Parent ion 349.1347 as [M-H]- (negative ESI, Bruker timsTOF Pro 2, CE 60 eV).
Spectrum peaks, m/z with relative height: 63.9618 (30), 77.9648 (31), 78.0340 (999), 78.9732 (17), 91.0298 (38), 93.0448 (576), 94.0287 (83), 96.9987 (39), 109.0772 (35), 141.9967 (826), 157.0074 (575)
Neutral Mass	350.1413
Precursor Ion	C16H21N4O3S-
Fragments	141.9967 C5H4NO2S-, 93.0448 C5H5N2-, 78.0340 C5H4N-
Formula	C16H22N4O3S
Rdbe	8
Groups	sulfonamide, pyridine, pyrazole
Smiles	Cc1nn(C)c(C)c1C1OCCC1CNS(=O)(=O)c1cccnc1
Name	N-{[(2S,3R)-2-(1,3,5-trimethyl-1H-pyrazol-4-yl)oxolan-3-yl]methyl}pyridine-3-sulfonamide
